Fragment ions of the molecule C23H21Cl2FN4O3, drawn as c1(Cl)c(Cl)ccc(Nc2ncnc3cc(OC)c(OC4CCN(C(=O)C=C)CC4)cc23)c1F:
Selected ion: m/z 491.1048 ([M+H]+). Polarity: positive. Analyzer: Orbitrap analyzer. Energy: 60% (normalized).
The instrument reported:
354.021 (100, C15H11Cl2FN3O2+), 84.081 (56, C5H10N+), 304.029 (43, C14H8ClFN3O2+), 276.034 (38), 318.991 (34), 263.001 (23), 338.997 (21), 290.997 (13), 55.018 (12, C3H3O+), 138.091 (8, C8H12NO+), 337.990 (8, C14H7Cl2FN3O2+), 284.083 (6), 56.049 (6, C3H6N+), 175.050 (6, C9H7N2O2+), 284.022 (5), 84.044 (4, C4H6NO+), 326.025 (4, C14H11Cl2FN3O+), 334.014 (3, C15H10Cl2N3O2+), 289.988 (3), 319.998 (3, C14H8Cl2N3O2+)
